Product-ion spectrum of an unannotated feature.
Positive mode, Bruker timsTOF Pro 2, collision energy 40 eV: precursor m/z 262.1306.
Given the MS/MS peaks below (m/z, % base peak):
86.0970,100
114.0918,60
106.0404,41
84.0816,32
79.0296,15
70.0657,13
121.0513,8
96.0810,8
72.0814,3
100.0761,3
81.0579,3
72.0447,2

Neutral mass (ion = [M+H]+): 262.1306 - 1.0073 = 261.1233 Da.
Mass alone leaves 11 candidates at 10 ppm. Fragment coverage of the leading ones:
C12H15N5O2 +2.9 ppm, 100%
C10H20N3O3P -3.5 ppm, 86%
C7H16ClN9 +6.1 ppm, 83%
Taking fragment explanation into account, C12H15N5O2 ranks highest (+2.9 ppm; RDBE 8).
Which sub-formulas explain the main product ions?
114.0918 C6H12NO+, loss of C6H4N4O
106.0404 C5H4N3+, loss of C7H12N2O2
86.0970 C5H12N+, loss of C7H4N4O2
84.0816 C5H10N+, loss of C7H6N4O2
79.0296 C4H3N2+, loss of C8H13N3O2
Top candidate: (2R,6R)-2,4-dimethyl-6-[3-(pyrimidin-4-yl)-1,2,4-oxadiazol-5-yl]morpholine, C12H15N5O2, SMILES CC1CN(C)CC(c2nc(-c3ccncn3)no2)O1
